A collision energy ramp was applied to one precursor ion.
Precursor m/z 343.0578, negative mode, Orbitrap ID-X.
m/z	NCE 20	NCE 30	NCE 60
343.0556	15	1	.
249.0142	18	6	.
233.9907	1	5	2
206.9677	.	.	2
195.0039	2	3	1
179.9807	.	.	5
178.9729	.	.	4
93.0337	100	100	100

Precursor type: [M-H]-
What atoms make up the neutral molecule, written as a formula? C17H16N2O2S2
Proposed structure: CSc1ccc2nc(NC(=O)CCOc3ccccc3)sc2c1
